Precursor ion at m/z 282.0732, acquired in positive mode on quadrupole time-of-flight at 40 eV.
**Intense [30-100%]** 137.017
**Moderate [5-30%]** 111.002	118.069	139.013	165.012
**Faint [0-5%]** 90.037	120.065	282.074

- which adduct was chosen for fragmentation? [M+H]+
- Possible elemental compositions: C12H15N3OS2 (+1.0 ppm), C7H7F4N7O (+3.9 ppm), C7H15F4N3S2 (+5.6 ppm); 40 CHNOPSFCl formulas within 10 ppm
- What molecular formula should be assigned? C12H15N3OS2
- Name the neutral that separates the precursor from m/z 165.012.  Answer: C5H11NS
- What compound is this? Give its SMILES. O=C(Cc1cn2ccsc2n1)N1CCCSCC1
